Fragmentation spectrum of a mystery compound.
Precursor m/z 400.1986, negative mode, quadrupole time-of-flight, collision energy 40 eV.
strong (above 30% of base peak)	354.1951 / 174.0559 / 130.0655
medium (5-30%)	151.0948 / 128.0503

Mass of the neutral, [M+HCOO]- basis: 400.1986 - 44.9982 = 355.2004 Da
Formula: C19H25N5O2, -1.2 ppm, RDBE 10 (one of 31 candidates at 10 ppm).
Major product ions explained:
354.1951 C19H24N5O2-, loss of formic acid from the adduct (CH2O2)
174.0559 C10H8NO2-, loss of C10H18N4O2
130.0655 C9H8N-, loss of C11H18N4O4
128.0503 C9H6N-, loss of C11H20N4O4
Possible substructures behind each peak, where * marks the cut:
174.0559 *C(=O)CNC(=O)c1ccccc1C
These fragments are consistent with N-{2-[4-(4-ethyl-4H-1,2,4-triazol-3-yl)piperidin-1-yl]-2-oxoethyl}-2-methylbenzamide, C19H25N5O2 (CCn1cnnc1C1CCN(C(=O)CNC(=O)c2ccccc2C)CC1).
